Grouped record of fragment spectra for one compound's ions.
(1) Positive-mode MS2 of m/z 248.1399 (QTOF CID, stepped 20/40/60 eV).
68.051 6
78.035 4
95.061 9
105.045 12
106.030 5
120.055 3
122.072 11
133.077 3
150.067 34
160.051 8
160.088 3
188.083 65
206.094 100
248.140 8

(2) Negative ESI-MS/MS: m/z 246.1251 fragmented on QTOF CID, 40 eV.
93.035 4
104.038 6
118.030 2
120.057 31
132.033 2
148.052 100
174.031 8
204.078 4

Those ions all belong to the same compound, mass 247.1326 from 248.1399 as [M+H]+, 247.1324 from 246.1251 as [M-H]-.
FORMULA	C13H17N3O2
FRAGMENTS	from the [M+H]+ precursor, 206.094 C10H12N3O2+; 188.083 C10H10N3O+; 150.067 C7H8N3O+; 122.072 C6H8N3+; 105.045 C6H5N2+
SMILES	c1c(-c2ccco2)nn(C(C)C)c1NC(=O)CC
